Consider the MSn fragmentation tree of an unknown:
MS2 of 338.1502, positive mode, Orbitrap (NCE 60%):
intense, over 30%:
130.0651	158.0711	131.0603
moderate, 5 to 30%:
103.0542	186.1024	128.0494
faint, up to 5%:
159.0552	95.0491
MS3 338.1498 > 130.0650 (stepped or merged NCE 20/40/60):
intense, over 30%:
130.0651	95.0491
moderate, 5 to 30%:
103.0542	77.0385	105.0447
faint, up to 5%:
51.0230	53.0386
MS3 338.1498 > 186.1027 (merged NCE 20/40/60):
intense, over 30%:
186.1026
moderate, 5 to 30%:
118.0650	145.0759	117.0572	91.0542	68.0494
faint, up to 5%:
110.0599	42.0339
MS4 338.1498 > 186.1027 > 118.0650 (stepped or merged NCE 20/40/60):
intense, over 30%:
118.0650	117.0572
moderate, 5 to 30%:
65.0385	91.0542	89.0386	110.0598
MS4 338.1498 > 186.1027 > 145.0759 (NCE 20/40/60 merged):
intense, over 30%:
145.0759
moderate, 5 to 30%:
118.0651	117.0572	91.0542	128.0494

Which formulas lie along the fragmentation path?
C19H20N3O3+ -(C8H8O3)-> C11H12N3+ -(C2H3N)-> C9H9N2+
1. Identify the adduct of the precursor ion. [M+H]+
2. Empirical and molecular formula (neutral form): C19H19N3O3
3. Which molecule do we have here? Voxelotor
4. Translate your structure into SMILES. CC(C)n1nccc1-c1ncccc1COc1cccc(O)c1C=O
